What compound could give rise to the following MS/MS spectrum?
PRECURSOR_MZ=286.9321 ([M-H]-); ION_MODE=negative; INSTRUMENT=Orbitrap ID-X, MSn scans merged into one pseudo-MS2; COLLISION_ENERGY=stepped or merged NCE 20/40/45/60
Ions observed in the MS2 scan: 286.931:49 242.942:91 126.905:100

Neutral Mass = 287.9396
Precursor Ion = C8H4IN2O2-
Fragments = 242.942 C7H4IN2-; 126.905 I-
Neutral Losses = CO2 (carbon dioxide) to 242.942
Diagnostic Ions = 126.905 = iodide
Formula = C8H5IN2O2
Rdbe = 7
Groups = carboxylic acid; pyridine
Smiles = O=C(O)c1cnc2c(I)c[nH]c2c1
